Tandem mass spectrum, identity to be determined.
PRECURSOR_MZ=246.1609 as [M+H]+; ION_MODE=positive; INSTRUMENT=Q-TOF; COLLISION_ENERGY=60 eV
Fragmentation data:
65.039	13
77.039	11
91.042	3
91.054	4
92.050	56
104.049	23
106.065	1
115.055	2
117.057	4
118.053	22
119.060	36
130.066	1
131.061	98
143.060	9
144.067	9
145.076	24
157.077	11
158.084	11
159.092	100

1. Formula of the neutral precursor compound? C14H19N3O
2. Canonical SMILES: c1ccc2[nH]c(CCCNC(=O)C(C)C)nc2c1
